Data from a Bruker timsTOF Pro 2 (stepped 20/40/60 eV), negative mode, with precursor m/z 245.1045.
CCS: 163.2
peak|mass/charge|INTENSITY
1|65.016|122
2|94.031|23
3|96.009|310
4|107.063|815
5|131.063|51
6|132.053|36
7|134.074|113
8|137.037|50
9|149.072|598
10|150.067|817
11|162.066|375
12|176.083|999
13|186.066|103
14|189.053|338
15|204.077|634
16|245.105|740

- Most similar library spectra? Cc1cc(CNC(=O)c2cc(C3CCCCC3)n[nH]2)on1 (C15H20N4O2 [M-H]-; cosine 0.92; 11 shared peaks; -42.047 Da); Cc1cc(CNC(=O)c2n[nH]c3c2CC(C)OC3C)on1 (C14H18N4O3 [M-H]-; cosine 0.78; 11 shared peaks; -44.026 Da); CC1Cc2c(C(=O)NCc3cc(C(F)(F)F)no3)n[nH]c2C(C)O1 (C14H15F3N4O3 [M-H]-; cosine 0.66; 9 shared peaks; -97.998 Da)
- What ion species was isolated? [M-H]-
- Formula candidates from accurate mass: C12H14N4O2 (+0.4 ppm), C9H15FN4O3 (-4.2 ppm), C6H16F2N4O4 (-8.9 ppm); 11 CHNOPSFCl formulas within 10 ppm
- Candidate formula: C12H14N4O2
- Fragment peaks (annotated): 204.077 C10H10N3O2-; 162.066 C8H8N3O-; 150.067 C7H8N3O-; 149.072 C8H9N2O-; 107.063 C6H7N2-
- Any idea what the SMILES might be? Cc1cc(CNC(=O)c2cc(C3CC3)[nH]n2)on1
